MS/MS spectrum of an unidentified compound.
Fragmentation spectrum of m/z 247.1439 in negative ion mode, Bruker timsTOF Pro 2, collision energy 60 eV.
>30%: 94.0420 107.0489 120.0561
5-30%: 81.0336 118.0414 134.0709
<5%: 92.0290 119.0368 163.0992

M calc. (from [M-H]-): 247.1439 + 1.0073 = 248.1512 Da
7 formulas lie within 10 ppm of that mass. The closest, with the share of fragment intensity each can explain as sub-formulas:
C7H17FN8O +1.0 ppm, 80%
C14H20N2O2 -5.2 ppm, 56%
C10H16N8 +5.6 ppm, 97%
C7H20N8S -8.0 ppm, 79%
Looks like C10H16N8 is the answer: fragments fit, +5.6 ppm, RDBE 7.
Fragment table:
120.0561 C6H6N3-, loss of C4H9N5
118.0414 C6H4N3-, loss of C4H11N5
107.0489 C5H5N3-, loss of C5H10N5
94.0420 C4H4N3-, loss of C6H11N5
81.0336 C3H3N3-, loss of C7H12N5
The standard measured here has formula C10H16N8 and structure Cn1nnnc1CN1CCCCC1c1nc[nH]n1.
